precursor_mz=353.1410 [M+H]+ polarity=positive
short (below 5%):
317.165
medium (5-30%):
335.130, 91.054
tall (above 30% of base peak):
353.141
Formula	C21H21ClN2O
Fragments	335.130 C21H20ClN2+, 91.054 C7H7+
Rdbe	12
Smiles	OC1(c2cc3ccccc3nc2Cl)CCN(Cc2ccccc2)CC1
Instrument	Orbitrap ID-X
Collision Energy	NCE 20%
